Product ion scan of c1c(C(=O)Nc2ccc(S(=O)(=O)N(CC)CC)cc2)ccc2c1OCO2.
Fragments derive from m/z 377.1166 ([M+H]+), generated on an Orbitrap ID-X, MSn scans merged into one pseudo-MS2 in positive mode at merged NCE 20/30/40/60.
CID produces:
{149.0231, 1000} "C8H5O3+";{65.0384, 733} "C5H5+";{304.0272, 509} "C14H10NO5S+";{121.0282, 282} "C7H5O2+";{240.0655, 233} "C14H10NO3+"
{72.0805, 151} "C4H10N+";{377.1158, 96} "C18H21N2O5S+";{74.0962, 56} "C4H12N+"
